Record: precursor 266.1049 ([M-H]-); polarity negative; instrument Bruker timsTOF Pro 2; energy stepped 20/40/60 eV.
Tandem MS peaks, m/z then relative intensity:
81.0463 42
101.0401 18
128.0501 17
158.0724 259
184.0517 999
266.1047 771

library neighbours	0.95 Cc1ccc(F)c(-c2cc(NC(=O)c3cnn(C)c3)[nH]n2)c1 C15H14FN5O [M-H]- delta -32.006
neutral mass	267.1120
candidate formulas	C14H13N5O (+0.6 ppm), C12H18N3O2P (-5.6 ppm), C8H18ClN5O3 (+8.8 ppm); 16 CHNOPSFCl formulas within 10 ppm
formula	C14H13N5O
fragments	184.0517 C10H6N3O-; 158.0724 C9H8N3-; 81.0463 C4H5N2-
smiles	Cn1cc(C(=O)Nc2cc(-c3ccccc3)n[nH]2)cn1
